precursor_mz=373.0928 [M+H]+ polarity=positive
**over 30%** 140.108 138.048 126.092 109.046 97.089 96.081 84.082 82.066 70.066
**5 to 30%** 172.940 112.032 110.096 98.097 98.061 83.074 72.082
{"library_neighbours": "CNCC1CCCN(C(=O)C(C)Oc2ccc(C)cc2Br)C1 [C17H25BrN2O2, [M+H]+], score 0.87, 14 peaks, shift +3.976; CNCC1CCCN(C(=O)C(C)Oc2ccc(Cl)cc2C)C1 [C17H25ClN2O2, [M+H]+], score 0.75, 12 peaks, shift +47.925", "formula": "C16H22BrFN2O2", "fragments": "138.048 C8H7FO+; 84.082 C5H10N+; 82.066 C5H8N+", "smiles": "CNCC1CCCN(C(=O)C(C)Oc2ccc(F)cc2Br)C1", "instrument": "Bruker timsTOF Pro 2", "collision_energy": "60 eV", "ccs": "173.1"}
